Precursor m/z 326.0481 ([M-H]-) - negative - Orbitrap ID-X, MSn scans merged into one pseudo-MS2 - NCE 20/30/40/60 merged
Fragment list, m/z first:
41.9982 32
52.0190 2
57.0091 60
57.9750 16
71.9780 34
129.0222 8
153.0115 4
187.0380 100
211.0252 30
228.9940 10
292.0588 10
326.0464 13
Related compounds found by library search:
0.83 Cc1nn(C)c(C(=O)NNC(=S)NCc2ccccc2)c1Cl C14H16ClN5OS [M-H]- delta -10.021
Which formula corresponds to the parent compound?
C12H14ClN5O2S
Structure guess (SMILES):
Cc1c(Cl)c(C(=O)NNC(=S)NCc2ccco2)nn1C
